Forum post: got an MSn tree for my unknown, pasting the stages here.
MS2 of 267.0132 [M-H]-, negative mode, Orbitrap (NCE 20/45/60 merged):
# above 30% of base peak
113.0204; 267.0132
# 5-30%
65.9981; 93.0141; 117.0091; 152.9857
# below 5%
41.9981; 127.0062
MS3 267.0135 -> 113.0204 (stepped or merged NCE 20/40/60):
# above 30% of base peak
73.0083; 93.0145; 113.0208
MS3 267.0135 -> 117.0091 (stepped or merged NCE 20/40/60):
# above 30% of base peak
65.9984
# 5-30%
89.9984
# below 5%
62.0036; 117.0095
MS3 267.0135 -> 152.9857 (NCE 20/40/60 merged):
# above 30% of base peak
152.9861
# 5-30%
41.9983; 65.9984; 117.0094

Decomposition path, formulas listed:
C12H6ClF2N2O- -(C6H3ClN2O)-> C6H3F2-
C12H6ClF2N2O- -(C6H5ClF2)-> C6HN2O-
C12H6ClF2N2O- -(C6H4F2)-> C6H2ClN2O-
Top-ranked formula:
C12H7ClF2N2O
Connectivity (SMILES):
O=C(Nc1ccc(Cl)nc1)c1ccc(F)c(F)c1
